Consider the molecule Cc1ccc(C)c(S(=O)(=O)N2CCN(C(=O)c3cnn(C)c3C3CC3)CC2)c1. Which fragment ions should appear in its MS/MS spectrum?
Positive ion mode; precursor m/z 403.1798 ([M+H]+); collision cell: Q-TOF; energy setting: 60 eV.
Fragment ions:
intense [>30%]:
121.077 [C7H9N2+]
moderate [5-30%]:
80.050 [C5H6N+] 93.045 [C5H5N2+] 93.057 [C6H7N+] 94.065 105.045 [C6H5N2+] 106.053 [C6H6N2+] 149.072 [C8H9N2O+]
faint [<5%]:
66.034 [C4H4N+] 77.039 [C6H5+] 92.049 [C6H6N+] 104.050 [C7H6N+]
CCS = 194.2
